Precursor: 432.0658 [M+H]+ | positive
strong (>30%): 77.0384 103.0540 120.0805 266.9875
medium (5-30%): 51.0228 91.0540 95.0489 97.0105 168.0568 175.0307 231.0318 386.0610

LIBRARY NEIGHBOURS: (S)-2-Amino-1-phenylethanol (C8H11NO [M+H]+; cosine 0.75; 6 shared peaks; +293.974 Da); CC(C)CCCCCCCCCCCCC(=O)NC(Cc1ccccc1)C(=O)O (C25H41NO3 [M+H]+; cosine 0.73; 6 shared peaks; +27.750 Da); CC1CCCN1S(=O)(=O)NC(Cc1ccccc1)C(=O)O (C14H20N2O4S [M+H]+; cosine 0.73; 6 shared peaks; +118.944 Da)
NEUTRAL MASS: 431.0594
CANDIDATE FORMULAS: C15H18F4NO5PS (+1.3 ppm), C21H18ClNO5S (-2.1 ppm), C13H17Cl2F2N5O5 (+2.4 ppm), C20H15F2N3O2S2 (+2.7 ppm), C10H23ClFN3O8S2 (-3.2 ppm); 145 CHNOPSFCl formulas within 5 ppm
FORMULA: C21H18ClNO5S
SMILES: C(c1ccccc1)C(NS(=O)(=O)c1ccc(Oc2ccccc2Cl)cc1)C(=O)O
INSTRUMENT: Orbitrap ID-X, MSn scans merged into one pseudo-MS2
COLLISION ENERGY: stepped or merged NCE 15/20/40/60
